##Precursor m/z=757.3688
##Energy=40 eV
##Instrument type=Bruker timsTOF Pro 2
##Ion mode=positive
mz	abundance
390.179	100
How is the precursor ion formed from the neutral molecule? [2M+Na]+. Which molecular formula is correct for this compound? C21H25N3O3. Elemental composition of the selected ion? C42H50N6NaO6+. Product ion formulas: 390.179 C21H25N3NaO3+.
